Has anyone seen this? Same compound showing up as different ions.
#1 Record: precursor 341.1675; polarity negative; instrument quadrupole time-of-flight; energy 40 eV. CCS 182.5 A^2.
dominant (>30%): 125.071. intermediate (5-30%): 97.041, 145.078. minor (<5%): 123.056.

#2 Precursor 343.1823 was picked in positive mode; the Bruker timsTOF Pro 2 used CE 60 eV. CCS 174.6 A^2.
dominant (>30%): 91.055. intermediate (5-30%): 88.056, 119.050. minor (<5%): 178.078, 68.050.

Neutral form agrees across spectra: 342.1748 from 341.1675 as [M-H]-, 342.1750 from 343.1823 as [M+H]+.
{"formula": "C20H23FN2O2", "fragments": "from the [M+H]+ precursor, 178.078 C14H10+, 119.050 C8H7O+, 91.055 C7H7+, 88.056 C4H7FN+", "smiles": "CN(Cc1ccccc1OCc1ccccc1)C(=O)C1CC(F)CN1"}
